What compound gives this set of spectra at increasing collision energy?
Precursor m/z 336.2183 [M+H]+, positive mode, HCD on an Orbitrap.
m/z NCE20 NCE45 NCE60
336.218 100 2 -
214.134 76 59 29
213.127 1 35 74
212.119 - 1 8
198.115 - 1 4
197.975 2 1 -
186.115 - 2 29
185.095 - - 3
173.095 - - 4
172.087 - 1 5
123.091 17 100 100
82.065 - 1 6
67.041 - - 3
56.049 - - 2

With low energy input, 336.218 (C20H26N5+) is the prominent product ion; with high energy input, 123.091 (C7H11N2+) is.
Question: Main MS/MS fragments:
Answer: 214.134 C13H16N3+, 213.127 C13H15N3+, 186.115 C12H14N2+, 123.091 C7H11N2+
Question: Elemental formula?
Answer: C20H25N5
Question: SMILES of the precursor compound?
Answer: Cc1cc(C(C)Nc2ccc(-c3cn4c(n3)CCCC4)cc2)nn1C
